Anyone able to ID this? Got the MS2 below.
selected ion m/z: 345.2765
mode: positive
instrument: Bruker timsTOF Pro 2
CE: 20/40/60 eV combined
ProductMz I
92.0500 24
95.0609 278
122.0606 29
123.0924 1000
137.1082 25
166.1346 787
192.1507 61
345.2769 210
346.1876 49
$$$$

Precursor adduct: [M+H]+
If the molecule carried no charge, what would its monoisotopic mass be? 344.2688
Calculated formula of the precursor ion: C19H33N6+
Which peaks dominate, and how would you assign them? 166.1346 C9H16N3+; 123.0924 C7H11N2+; 95.0609 C5H7N2+
What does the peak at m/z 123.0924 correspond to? C7H11N2+
Which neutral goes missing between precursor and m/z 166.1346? C10H17N3
Neutral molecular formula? C19H32N6
Rings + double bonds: 7
List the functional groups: tertiary amine; piperidine; pyrazole
Molecular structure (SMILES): n1(CC)cc(CCN(C)CC2CCCN(C)C2c2ccnn2C)cn1
